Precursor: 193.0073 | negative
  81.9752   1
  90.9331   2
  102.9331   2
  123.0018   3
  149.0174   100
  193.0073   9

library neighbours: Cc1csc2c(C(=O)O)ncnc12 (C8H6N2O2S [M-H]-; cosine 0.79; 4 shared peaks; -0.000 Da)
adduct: [M-H]-
candidate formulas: C6H8FO4P (+0.8 ppm), C8H6N2O2S (-2.2 ppm), C5H4F2N2O4 (+3.4 ppm), C8H3F5 (-4.7 ppm); 5 CHNOPSFCl formulas within 5 ppm
formula: C8H6N2O2S
fragments: 149.0174 C7H5N2S-
rdbe: 7
smiles: Cc1nsc2ncc(C(=O)O)cc12
name: 3-methyl-[1,2]thiazolo[5,4-b]pyridine-5-carboxylic acid
instrument: Orbitrap ID-X
collision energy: NCE 20%
